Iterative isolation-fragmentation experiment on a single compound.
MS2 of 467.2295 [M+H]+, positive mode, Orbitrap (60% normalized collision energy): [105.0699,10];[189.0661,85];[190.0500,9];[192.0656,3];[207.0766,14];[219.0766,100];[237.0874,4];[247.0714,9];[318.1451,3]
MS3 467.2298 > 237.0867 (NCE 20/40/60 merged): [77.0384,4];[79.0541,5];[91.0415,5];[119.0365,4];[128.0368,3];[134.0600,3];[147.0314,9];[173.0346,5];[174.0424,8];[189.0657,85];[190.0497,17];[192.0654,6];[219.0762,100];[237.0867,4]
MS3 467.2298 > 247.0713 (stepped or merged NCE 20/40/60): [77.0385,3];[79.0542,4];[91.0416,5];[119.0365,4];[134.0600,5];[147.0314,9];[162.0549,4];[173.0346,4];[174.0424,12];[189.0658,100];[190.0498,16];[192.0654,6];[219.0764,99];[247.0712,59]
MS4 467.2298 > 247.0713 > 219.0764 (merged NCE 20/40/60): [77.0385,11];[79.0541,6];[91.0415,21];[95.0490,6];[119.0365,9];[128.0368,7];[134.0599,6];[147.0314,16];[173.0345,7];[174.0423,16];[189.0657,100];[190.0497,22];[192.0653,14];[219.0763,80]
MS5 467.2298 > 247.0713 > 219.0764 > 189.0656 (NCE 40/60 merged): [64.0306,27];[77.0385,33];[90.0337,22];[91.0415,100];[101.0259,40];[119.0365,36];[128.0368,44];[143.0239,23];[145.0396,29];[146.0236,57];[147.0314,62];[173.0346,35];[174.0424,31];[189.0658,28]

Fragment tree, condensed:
C25H31N4O5+ -(C13H20N2O)-> C12H11N2O4+ -(CO)-> C11H11N2O3+ -(CH2O)-> C10H9N2O2+
formula	C25H30N4O5
smiles	COc1cc2ncn(CC(=O)NC(C(=O)NCCc3ccccc3)C(C)C)c(=O)c2cc1OC
